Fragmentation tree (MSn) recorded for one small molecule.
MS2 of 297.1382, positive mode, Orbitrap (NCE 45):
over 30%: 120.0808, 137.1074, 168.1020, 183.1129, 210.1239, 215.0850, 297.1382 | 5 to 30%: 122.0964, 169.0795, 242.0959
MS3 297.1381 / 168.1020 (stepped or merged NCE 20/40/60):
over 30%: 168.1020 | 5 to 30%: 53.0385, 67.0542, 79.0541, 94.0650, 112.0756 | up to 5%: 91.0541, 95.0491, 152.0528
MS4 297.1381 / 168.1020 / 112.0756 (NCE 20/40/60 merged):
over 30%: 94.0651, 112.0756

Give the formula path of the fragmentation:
C13H21N4O2S+, minus C4H7N3S gives C9H14NO2+, minus C3H4O gives C6H10NO+
{"adduct": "[M+H]+", "formula": "C13H20N4O2S", "smiles": "CCc1nsc(N2CCC3(CC2)CC(O)CNC3=O)n1"}
